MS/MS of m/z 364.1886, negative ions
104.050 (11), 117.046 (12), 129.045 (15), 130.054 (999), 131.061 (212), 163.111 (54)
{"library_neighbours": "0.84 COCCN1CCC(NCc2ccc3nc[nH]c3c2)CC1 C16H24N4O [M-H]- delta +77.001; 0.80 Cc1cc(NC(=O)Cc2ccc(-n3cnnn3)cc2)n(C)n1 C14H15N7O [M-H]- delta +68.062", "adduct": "[M-H]-", "formula": "C19H23N7O", "fragments": "131.061 C8H7N2-; 130.054 C8H6N2-", "smiles": "Cn1nc(C2CCCCC2)cc1NC(=O)Cc1ccc(-n2cnnn2)cc1", "instrument": "Bruker timsTOF Pro 2", "collision_energy": "60 eV", "ccs": "204.2"}
